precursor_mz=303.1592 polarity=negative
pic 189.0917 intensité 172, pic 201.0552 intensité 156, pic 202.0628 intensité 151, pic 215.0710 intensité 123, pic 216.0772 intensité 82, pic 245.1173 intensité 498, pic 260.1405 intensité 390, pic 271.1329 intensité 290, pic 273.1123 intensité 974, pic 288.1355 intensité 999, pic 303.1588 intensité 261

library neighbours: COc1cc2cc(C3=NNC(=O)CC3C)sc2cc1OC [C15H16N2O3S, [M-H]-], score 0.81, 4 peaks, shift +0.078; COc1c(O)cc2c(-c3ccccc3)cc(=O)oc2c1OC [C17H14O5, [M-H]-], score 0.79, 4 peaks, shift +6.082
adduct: [M-H]-
neutral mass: 304.1675
candidate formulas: C13H24F4O3 (+1.0 ppm), C8H22F2N6O4 (-1.9 ppm), C18H24O4 (-3.2 ppm), C16H23F3O2 (+4.8 ppm); 10 CHNOPSFCl formulas within 5 ppm
formula: C18H24O4
fragments: 288.1355 C17H20O4-; 273.1123 C16H17O4-; 271.1329 C17H19O3-; 260.1405 C16H20O3-; 245.1173 C15H17O3-
neutral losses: CH3 (a methyl radical) to 288.1355; CH4O (methanol) to 271.1329
class: Lipids and lipid-like molecules > Prenol lipids > Diterpenoids
np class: Terpenoids / Diterpenoids
groups: ketone, phenol, alcohol, methoxy, benzene ring
smiles: COc1cc2c(cc1O)C1(C)CCC(O)C(C)(C)C1CC2=O
name: 2,6-dihydroxy-7-methoxy-1,1,4a-trimethyl-3,4,10,10a-tetrahydro-2H-phenanthren-9-one
reported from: Azadirachta indica
instrument: Orbitrap ID-X
collision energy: NCE 60
